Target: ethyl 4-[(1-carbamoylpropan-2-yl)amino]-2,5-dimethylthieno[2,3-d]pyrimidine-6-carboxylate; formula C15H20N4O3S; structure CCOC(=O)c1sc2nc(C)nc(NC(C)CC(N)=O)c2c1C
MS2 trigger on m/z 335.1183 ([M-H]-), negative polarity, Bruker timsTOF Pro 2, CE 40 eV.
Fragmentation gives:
strong (>30%): 177.036 178.044 250.065
medium (5-30%): 136.010 150.025 162.013 188.028 203.052 204.059 260.049 276.080
weak (<5%): 202.045
